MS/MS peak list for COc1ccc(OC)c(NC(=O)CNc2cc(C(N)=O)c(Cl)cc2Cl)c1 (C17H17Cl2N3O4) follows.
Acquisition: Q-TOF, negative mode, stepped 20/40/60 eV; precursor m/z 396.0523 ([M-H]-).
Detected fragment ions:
396.0523 999
353.0473 743
122.0248 596
242.9734 487
199.9672 327
137.0481 312
149.0119 229
CCS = 188.7
